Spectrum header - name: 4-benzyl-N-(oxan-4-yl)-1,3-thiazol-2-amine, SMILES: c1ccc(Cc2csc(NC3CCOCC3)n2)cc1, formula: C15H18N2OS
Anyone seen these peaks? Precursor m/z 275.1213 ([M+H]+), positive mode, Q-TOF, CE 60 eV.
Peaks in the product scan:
65.0376 49
69.0446 151
70.9946 999
86.0054 211
91.0543 577
98.0065 134
113.0169 857
115.0544 74
125.0170 521
130.0653 40
139.0323 65
CCS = 164.2
